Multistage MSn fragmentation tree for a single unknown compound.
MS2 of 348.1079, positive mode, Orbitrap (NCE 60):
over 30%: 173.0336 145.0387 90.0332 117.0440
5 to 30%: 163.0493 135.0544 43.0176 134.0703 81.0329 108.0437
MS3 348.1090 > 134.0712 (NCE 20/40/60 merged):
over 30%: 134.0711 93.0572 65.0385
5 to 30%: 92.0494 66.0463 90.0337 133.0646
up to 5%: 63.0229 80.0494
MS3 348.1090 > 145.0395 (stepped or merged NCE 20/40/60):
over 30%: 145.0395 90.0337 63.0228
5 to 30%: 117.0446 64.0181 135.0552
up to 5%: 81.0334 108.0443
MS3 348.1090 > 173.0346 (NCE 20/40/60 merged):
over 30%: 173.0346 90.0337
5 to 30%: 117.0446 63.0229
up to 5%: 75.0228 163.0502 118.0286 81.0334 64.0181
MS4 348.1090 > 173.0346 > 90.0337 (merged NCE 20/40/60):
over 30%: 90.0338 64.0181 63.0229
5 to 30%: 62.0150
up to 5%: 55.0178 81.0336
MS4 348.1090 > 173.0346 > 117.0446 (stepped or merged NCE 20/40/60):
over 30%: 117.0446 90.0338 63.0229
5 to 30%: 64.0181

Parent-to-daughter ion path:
C18H14N5O3+ -(C11H6N2O3)-> C7H8N3+
C18H14N5O3+ -(C10H9N3O2)-> C8H5N2O+
C18H14N5O3+ -(C9H9N3O)-> C9H5N2O2+ -(C3HNO2)-> C6H4N+
C18H14N5O3+ -(C9H9N3O)-> C9H5N2O2+ -(C2O2)-> C7H5N2+
Q: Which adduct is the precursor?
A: [M+H]+
Q: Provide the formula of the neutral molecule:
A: C18H13N5O3
Q: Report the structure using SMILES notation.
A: Cc1nc(-c2cccc(NC(=O)c3ccc(-c4ncon4)cc3)c2)no1
